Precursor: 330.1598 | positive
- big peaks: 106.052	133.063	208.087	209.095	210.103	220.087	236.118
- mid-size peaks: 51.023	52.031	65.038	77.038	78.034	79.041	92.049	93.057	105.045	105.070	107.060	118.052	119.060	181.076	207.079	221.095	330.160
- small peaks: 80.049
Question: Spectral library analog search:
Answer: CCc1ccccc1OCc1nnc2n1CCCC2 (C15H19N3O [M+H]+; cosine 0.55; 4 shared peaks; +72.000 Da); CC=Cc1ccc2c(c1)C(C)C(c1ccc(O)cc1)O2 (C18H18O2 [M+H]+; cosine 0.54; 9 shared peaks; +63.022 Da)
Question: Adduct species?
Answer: [M+H]+
Question: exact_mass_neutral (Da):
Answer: 329.1528
Question: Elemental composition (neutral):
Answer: C21H19N3O
Question: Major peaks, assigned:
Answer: 220.087 C14H10N3+; 210.103 C13H12N3+; 209.095 C13H11N3+; 208.087 C13H10N3+; 133.063 C7H7N3+
Question: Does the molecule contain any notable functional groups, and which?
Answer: aniline nitrogen, benzene ring, imidazole
Question: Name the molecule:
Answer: N-[1-(2-phenoxyethyl)-1H-benzimidazol-2-yl]-N-phenylamine
Question: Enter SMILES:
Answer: N(c1ccccc1)c1nc2ccccc2n1CCOc1ccccc1
Question: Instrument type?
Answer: Orbitrap ID-X, MSn scans merged into one pseudo-MS2
Question: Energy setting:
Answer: stepped or merged NCE 20/40/45/60
